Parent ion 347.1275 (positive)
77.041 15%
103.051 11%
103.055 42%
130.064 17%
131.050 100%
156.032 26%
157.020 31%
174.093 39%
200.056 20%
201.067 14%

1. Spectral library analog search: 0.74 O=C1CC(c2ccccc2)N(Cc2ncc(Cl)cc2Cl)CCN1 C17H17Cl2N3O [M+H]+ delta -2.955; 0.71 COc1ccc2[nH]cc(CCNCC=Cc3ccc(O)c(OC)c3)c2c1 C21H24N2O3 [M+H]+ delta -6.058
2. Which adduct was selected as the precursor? [M+H]+
3. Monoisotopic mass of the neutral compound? 346.1197
4. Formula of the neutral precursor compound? C17H19ClN4O2
5. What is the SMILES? Cc1c(Cl)c(C(=O)N2CCNC(=O)CC2c2ccccc2)nn1C
6. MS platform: Bruker timsTOF Pro 2
7. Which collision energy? 40 eV
8. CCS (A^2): 188.9
